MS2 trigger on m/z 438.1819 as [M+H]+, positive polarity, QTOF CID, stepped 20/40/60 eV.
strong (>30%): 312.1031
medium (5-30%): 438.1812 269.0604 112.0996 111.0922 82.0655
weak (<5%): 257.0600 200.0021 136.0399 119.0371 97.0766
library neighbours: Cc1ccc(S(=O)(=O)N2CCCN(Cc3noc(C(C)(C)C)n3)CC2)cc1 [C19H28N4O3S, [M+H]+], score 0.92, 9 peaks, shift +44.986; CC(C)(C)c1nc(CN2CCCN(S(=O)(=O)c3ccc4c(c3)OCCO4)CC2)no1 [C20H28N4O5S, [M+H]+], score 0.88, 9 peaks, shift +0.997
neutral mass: 437.1733
formula: C19H27N5O5S
fragments: 312.1031 C13H18N3O4S+, 112.0996 C6H12N2+, 111.0922 C6H11N2+, 82.0655 C5H8N+
rdbe: 9
smiles: Cc1cc(S(=O)(=O)N2CCCN(Cc3noc(C(C)(C)C)n3)CC2)ccc1[N+](=O)[O-]
